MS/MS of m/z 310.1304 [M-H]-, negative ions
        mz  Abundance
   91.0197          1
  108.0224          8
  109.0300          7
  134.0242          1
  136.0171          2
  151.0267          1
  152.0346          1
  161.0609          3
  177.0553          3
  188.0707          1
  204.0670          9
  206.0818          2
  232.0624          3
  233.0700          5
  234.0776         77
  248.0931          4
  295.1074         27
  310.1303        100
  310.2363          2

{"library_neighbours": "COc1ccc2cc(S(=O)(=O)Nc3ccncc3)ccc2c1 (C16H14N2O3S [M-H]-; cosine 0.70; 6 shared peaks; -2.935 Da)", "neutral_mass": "311.1369", "candidate_formulas": "C15H21NO6 (+2.5 ppm), C8H19ClFN9O (-2.7 ppm), C13H26FNO2S2 (-3.9 ppm), C13H18FN5O3 (-5.4 ppm); 25 CHNOPSFCl formulas within 10 ppm", "formula": "C15H21NO6", "groups": "amide, phenol, alcohol, methoxy, benzene ring", "smiles": "COc1cccc(C(=O)NCC2(OCCO)CCOC2)c1O", "instrument": "Bruker timsTOF Pro 2", "collision_energy": "20/40/60 eV combined", "ccs": "170.7"}
